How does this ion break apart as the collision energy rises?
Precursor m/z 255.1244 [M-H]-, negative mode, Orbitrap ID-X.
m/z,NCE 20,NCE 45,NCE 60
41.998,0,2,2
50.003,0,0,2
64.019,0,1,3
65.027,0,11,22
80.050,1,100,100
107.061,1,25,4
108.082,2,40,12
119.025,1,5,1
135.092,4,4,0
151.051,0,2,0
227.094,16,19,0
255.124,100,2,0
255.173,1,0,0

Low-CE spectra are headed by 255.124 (C14H15N4O-); high-CE spectra are headed by 80.050 (C5H6N-).
FORMULA	C14H16N4O
SMILES	Cn1ncc(C2CCC2)c1C(=O)Nc1ccncc1
